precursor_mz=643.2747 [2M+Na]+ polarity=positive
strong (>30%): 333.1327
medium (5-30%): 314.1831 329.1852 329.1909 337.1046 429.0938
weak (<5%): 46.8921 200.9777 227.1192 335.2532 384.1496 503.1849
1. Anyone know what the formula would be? C17H18N4O2
2. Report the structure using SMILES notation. CC(C)(C)Cc1nc(-c2ccc(Oc3ncccn3)cc2)no1
3. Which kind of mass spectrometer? Bruker timsTOF Pro 2
4. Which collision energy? 40 eV
5. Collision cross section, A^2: 264.3
